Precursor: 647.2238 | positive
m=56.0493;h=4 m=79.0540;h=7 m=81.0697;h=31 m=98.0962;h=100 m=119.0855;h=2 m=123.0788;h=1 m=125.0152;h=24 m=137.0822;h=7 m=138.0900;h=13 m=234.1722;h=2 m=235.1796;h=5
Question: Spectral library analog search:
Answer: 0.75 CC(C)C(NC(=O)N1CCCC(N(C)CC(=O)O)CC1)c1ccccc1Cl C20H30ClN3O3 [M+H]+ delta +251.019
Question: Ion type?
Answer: [M+H]+
Question: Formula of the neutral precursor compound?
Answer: C30H39ClN6O4S2
Question: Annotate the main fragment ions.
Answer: 138.0900 C6H10N4+, 137.0822 C6H9N4+, 125.0152 C7H6Cl+, 98.0962 C6H12N+, 81.0697 C6H9+, 79.0540 C6H7+, 56.0493 C3H6N+
Question: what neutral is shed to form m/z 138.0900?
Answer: C24H30ClN2O4S2
Question: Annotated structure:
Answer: CNc1nccc(CN(C2CCC(N)CC2)S(=O)(=O)c2ccc(S(=O)(=O)N(Cc3ccc(Cl)cc3)C3CCCC3)cc2)n1
Question: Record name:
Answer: Deltasonamide 2
Question: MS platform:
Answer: Orbitrap ID-X
Question: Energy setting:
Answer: NCE 20/30/60 merged
